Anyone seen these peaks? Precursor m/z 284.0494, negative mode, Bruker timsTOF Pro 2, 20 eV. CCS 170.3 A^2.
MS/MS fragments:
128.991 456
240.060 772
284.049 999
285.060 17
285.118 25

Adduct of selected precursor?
[M-H]-
Which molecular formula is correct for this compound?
C13H13ClFNO3
Determine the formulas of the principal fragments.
240.060 C12H12ClFNO-; 128.991 C6H3ClF-
Rings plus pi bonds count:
7
SMILES:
O=C(O)C1CCCN(C(=O)c2cccc(F)c2Cl)C1
